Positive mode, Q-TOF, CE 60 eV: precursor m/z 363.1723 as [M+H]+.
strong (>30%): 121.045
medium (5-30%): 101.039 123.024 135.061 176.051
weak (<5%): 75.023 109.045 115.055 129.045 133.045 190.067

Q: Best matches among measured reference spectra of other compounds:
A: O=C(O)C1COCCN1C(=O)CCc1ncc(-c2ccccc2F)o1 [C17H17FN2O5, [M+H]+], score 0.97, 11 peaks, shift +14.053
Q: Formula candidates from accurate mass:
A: C10H26N4O10 (+0.4 ppm), C19H23FN2O4 (+2.3 ppm), C17H22F4N2O2 (+9.1 ppm); 75 CHNOPSFCl formulas within 10 ppm
Q: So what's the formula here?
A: C19H23FN2O4
Q: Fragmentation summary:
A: 176.051 C10H7FNO+
Q: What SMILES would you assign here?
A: CCOC1CC(NC(=O)CCc2ncc(-c3ccccc3F)o2)C1OC
